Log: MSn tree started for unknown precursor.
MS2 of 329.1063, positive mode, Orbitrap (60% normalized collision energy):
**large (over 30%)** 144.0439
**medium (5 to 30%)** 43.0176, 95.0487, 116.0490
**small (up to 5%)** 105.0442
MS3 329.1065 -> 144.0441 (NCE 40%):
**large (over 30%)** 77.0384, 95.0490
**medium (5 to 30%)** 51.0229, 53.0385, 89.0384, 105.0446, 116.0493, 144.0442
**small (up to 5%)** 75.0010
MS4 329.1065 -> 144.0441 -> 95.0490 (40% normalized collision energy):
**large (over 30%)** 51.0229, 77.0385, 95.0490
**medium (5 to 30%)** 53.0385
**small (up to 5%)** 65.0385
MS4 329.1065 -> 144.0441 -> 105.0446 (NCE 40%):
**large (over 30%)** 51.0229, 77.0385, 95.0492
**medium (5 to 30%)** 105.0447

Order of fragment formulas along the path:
C16H17N4O2S+ -(C7H11N3OS)-> C9H6NO+
adduct	[M+H]+
formula	C16H16N4O2S
smiles	Cc1onc(-c2ccccc2)c1C(=O)Nc1nnc(C(C)C)s1
